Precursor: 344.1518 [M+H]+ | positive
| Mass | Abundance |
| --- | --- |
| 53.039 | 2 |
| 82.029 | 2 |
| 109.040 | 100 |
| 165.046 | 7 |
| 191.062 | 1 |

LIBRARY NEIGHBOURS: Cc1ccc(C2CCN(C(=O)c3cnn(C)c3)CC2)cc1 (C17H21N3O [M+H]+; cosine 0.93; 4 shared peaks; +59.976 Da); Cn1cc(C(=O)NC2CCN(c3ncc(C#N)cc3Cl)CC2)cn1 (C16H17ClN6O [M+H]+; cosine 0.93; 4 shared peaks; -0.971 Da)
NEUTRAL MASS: 343.1445
FORMULA: C17H18FN5O2
SMILES: Cn1cc(C(=O)NC2CCN(c3nc4c(F)cccc4o3)CC2)cn1
INSTRUMENT: Orbitrap ID-X
COLLISION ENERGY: NCE 60
